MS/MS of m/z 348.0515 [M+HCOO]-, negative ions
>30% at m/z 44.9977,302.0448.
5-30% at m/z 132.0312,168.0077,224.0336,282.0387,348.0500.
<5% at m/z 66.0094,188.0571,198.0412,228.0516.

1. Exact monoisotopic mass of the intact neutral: 303.0534
2. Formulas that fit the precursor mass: C9H11FN5O4P (+0.1 ppm), C10H11ClFN5O3 (-0.5 ppm), C16H11F2NOS (+1.2 ppm), C8H18NO7PS (-2.8 ppm); 29 CHNOPSFCl formulas within 5 ppm
3. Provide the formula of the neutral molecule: C10H11ClFN5O3
4. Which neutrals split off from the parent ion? CH2O2 (formic acid from the adduct) to 302.0448
5. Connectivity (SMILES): Nc1nc(Cl)nc2c1ncn2C1OC(CO)C(O)C1F
6. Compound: Clofarabine
7. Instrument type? Orbitrap ID-X
8. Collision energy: NCE 15/20/60 merged
